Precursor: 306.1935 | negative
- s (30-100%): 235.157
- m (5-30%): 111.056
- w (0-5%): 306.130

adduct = [M-H]-
formula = C15H25N5O2
fragments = 235.157 C12H19N4O-; 111.056 C5H7N2O-
rdbe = 6
smiles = CCNC(=O)N1CCC(NC(=O)c2cc(C(C)C)nn2C)C1
instrument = Orbitrap ID-X
collision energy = NCE 20%
